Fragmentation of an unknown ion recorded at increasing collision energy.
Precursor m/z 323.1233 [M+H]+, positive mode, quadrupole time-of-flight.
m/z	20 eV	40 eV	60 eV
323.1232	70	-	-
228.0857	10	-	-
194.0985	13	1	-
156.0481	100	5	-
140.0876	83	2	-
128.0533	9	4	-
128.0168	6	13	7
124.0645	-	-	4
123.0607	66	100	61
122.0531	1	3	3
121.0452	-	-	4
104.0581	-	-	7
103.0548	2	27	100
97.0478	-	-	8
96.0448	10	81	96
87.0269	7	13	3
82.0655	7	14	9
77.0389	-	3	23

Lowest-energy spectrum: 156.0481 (C7H10NOS+) on top. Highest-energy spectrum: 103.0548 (C8H7+) on top.
Label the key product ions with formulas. 194.0985 C11H13FNO+, 156.0481 C7H10NOS+, 140.0876 C8H11FN+, 128.0168 C5H6NOS+, 123.0607 C8H8F+, 103.0548 C8H7+, 96.0448 C5H6NO+, 87.0269 C4H7S+
Molecular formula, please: C16H19FN2O2S
Predicted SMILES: Cc1cc(CSC(C)C(=O)NCCc2ccc(F)cc2)on1
Which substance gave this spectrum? N-[2-(4-fluorophenyl)ethyl]-2-{[(3-methyl-1,2-oxazol-5-yl)methyl]sulfanyl}propanamide
